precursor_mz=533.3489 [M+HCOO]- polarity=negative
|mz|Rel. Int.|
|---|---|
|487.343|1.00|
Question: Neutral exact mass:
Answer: 488.3502
Question: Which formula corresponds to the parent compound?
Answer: C30H48O5
Question: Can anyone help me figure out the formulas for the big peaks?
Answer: 487.343 C30H47O5-
Question: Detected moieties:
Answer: carboxylic acid; alcohol
Question: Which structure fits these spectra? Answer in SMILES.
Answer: CC1(C)CCC2(C(=O)O)CCC3(C)C(=CCC4C5(C)CC(O)C(O)C(C)(CO)C5CCC43C)C2C1
Question: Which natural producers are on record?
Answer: Terminalia arjuna, Terminalia alata and others
Question: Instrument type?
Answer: Orbitrap ID-X
Question: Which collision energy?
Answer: NCE 15%
